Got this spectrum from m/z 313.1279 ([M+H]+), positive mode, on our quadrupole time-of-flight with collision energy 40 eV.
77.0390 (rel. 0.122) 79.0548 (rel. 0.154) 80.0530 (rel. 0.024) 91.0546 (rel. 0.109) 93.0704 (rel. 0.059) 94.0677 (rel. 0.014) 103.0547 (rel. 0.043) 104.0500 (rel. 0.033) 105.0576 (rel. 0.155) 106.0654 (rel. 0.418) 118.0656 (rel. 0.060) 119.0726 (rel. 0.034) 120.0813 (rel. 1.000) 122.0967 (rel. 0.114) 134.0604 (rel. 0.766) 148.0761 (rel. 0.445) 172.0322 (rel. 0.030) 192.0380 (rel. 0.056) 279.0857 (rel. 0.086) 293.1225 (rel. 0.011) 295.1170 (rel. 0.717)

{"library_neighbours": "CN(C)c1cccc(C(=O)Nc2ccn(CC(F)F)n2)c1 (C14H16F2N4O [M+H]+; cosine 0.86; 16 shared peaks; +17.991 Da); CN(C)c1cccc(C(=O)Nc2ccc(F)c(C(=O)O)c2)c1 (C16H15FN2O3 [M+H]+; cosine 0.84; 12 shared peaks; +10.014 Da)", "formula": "C14H15F3N4O", "fragments": "295.1170 C14H14F3N4+, 134.0604 C8H8NO+, 120.0813 C8H10N+", "neutral_losses": "H2O (water) to 295.1170", "diagnostic_ions": "77.0390 = phenyl", "name": "3-(dimethylamino)-N-[1-methyl-5-(trifluoromethyl)-1H-pyrazol-3-yl]benzamide", "smiles": "CN(C)c1cccc(C(=O)Nc2cc(C(F)(F)F)n(C)n2)c1"}
